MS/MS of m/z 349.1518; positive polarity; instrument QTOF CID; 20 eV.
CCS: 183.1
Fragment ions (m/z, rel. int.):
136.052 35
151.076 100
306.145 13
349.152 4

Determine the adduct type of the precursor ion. [M+H]+
Formula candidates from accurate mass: C16H20N4O5 (+3.3 ppm), C13H26F2O6S (+7.8 ppm), C16H23ClF2N2O2 (+8.4 ppm); 66 CHNOPSFCl formulas within 10 ppm
Neutral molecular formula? C16H20N4O5
What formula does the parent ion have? C16H21N4O5+
What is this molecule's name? methyl 2-[3-({[(2,3-dimethoxyphenyl)methyl]carbamoyl}amino)-1H-pyrazol-1-yl]acetate
Any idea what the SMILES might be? N(C(=O)NCc1cccc(OC)c1OC)c1ccn(CC(=O)OC)n1
